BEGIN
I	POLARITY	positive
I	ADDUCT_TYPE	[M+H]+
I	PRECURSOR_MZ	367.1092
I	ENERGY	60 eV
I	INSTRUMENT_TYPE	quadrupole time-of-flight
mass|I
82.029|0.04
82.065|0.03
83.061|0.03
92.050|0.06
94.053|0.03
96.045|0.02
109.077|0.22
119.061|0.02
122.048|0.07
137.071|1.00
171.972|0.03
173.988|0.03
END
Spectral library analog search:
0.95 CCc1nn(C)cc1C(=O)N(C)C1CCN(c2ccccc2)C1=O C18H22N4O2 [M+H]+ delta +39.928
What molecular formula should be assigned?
C17H20Cl2N4O
Proposed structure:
CCc1nn(C)cc1C(=O)NC1CCN(c2ccc(Cl)cc2Cl)C1
